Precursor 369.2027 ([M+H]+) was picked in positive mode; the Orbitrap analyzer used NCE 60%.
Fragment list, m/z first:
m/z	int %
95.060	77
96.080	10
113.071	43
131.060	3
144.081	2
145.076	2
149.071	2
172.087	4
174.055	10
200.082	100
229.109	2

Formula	C19H24N6O2
Smiles	c1nc(-n2nc(C)cc2C)ccc1C(=O)N1CCC(N2CCNC2=O)CC1
